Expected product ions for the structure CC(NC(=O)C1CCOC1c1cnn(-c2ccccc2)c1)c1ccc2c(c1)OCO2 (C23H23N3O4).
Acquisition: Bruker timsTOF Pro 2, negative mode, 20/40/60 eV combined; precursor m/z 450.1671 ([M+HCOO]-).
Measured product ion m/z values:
strong (>30%): 183.092 [C12H11N2-] 213.103 [C13H13N2O-] 404.161 [C23H22N3O4-]
medium (5-30%): 195.092 [C13H11N2-]
weak (<5%): 232.097 [C13H14NO3-]
Ion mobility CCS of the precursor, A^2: 202.0
